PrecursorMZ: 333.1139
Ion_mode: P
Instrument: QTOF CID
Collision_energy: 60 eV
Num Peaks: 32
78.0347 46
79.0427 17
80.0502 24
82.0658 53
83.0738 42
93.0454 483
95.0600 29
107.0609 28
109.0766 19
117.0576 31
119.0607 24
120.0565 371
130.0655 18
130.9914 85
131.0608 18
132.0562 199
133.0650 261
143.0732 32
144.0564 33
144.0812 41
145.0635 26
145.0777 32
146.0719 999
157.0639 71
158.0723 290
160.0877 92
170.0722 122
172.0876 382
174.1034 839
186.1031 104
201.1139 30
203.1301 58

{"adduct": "[M+H]+", "candidate_formulas": "C14H16N6O2S (+3.2 ppm), C12H19F3O7 (-5.0 ppm), C9H14F2N10S (-7.7 ppm); 82 CHNOPSFCl formulas within 10 ppm", "formula": "C14H16N6O2S", "fragments": "174.1034 C10H12N3+, 172.0876 C10H10N3+, 158.0723 C9H8N3+, 146.0719 C8H8N3+, 120.0565 C6H6N3+", "groups": "sulfonamide, pyridine, piperidine, imidazole", "smiles": "O=S(=O)(c1c[nH]cn1)N1CCCC(c2nnc3ccccn23)C1"}
